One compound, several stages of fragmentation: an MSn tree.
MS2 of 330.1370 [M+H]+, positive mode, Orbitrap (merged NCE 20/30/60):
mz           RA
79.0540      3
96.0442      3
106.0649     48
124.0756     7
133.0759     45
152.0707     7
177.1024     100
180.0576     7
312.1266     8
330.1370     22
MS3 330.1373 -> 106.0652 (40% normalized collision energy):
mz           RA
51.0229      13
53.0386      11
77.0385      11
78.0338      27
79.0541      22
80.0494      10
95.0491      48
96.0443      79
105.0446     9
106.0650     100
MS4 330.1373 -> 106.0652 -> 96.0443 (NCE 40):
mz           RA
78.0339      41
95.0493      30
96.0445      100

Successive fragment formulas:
C18H21ClN3O+ -(C11H13ClN2O)-> C7H8N+
formula: C18H20ClN3O
smiles: CCc1cccnc1C(=O)N1CCNCC1c1cccc(Cl)c1
